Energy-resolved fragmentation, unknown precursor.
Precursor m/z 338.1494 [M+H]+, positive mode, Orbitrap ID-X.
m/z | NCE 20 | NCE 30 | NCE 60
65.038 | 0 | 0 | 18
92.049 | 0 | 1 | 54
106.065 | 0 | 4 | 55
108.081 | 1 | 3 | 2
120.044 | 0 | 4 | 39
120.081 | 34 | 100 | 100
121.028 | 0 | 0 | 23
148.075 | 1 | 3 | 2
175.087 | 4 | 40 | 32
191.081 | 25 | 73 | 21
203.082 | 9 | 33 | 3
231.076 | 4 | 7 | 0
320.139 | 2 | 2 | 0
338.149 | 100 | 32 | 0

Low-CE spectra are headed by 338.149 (C19H20N3O3+); high-CE spectra are headed by 120.081 (C8H10N+).
Q: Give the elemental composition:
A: C19H19N3O3
Q: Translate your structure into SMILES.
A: CCc1nnc(-c2cccc(OCC(=O)Nc3ccccc3C)c2)o1
